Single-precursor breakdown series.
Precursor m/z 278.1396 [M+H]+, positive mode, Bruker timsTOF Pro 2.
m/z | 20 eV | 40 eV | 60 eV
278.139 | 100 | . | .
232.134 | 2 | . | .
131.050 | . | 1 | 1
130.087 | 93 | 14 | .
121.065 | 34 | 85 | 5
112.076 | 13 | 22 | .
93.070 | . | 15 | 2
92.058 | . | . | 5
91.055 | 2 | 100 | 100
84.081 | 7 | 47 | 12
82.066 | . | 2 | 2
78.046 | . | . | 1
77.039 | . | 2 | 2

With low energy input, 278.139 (C15H20NO4+) is the prominent product ion; with high energy input, 91.055 (C7H7+) is.
Q: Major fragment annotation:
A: 130.087 C6H12NO2+; 121.065 C8H9O+; 112.076 C6H10NO+; 93.070 C7H9+; 91.055 C7H7+; 84.081 C5H10N+
Q: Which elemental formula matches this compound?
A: C15H19NO4
Q: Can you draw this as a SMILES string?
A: COc1ccccc1CC(=O)N1CCC(C)(C(=O)O)C1
